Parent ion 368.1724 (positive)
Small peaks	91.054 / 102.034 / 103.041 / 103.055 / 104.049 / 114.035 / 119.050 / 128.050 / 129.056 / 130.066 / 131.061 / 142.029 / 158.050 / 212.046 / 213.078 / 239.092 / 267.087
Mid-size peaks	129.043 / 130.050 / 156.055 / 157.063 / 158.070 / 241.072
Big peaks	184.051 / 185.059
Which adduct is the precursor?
[M+H]+
Chemical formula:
C19H21N5O3
Fragment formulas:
267.087 C14H11N4O2+; 241.072 C12H9N4O2+; 184.051 C10H6N3O+; 158.070 C9H8N3+; 156.055 C9H6N3+
Candidate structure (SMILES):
CC(=O)NC1CN(C(=O)c2cc(-c3ccco3)nc3c2cnn3C(C)C)C1
Instrument:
Bruker timsTOF Pro 2
Which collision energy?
60 eV
CCS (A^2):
191.5
